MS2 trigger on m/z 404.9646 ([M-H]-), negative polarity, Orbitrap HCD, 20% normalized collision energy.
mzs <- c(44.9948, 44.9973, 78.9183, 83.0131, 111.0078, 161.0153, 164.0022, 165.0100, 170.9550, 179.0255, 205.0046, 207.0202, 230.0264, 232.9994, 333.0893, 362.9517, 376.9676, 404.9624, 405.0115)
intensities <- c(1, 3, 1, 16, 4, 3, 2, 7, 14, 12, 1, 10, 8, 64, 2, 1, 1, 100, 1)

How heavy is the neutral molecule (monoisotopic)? 405.9720
The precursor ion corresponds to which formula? C17H11BrClN2O3-
Which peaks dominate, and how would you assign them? 179.0255 C11H3N2O-; 165.0100 C10HN2O-
Assigned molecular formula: C17H12BrClN2O3
Groups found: lactam, ketone, benzene ring, pyridine, aryl chloride, aryl bromide
Proposed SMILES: CC(=O)C1=C(O)C(=O)N(c2ccc(Br)cn2)C1c1ccc(Cl)cc1
